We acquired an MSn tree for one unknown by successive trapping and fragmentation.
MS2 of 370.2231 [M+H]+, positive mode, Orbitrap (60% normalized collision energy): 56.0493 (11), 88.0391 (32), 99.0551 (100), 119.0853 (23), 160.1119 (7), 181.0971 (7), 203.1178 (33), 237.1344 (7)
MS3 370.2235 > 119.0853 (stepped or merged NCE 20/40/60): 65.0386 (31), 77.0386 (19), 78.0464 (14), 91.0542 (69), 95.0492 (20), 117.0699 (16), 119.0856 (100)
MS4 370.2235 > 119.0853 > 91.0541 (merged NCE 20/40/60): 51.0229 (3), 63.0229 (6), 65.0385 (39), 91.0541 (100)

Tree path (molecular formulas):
C20H28N5O2+ -(C11H17N5O2)-> C9H11+ -(C2H4)-> C7H7+
{"formula": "C20H27N5O2", "smiles": "Cc1noc(C2CCCN(C(=O)NCCN3CCc4ccccc4C3)C2)n1"}
